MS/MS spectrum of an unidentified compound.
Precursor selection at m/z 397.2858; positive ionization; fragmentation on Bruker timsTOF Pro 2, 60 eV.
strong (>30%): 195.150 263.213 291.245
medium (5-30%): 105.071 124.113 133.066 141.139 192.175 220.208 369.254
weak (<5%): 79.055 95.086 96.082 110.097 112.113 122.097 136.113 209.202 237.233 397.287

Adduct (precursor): [M+H]+
Candidate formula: C25H36N2O2
Report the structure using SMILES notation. O=C(C1CCc2ccccc2O1)N1CCC2(CCN(CCCC3CCC3)CC2)C1
What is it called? 8-(3-cyclobutylpropyl)-2-(3,4-dihydro-2H-1-benzopyran-2-carbonyl)-2,8-diazaspiro[4.5]decane
